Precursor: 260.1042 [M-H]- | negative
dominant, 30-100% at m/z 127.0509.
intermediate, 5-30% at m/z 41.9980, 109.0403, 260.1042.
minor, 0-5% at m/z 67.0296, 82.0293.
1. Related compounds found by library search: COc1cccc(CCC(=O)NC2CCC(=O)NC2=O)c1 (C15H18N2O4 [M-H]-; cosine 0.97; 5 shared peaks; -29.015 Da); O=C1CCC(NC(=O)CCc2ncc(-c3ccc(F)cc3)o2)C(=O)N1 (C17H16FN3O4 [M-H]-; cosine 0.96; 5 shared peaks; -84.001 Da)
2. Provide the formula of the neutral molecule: C13H15N3O3
3. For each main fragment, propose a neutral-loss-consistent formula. 127.0509 C5H7N2O2-; 109.0403 C5H5N2O-; 82.0293 C4H4NO-; 41.9980 CNO-
4. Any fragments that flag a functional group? 41.9980 = cyanate
5. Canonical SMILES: O=C1CCC(NC(=O)CCc2cccnc2)C(=O)N1
6. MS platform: Orbitrap ID-X
7. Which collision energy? merged NCE 20/30/60
